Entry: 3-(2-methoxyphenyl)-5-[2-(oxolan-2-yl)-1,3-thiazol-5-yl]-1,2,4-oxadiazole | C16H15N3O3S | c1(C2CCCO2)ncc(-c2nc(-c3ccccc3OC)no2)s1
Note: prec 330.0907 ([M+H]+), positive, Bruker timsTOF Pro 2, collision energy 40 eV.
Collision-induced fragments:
82.029(15)
110.007(2)
110.060(89)
111.985(2)
124.022(7)
136.022(17)
137.030(27)
138.001(5)
152.017(4)
154.033(100)
175.051(3)
182.028(15)
190.032(3)
243.059(3)
245.026(4)
253.044(3)
255.059(20)
269.066(8)
285.056(3)
297.057(8)
CCS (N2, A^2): 175.0
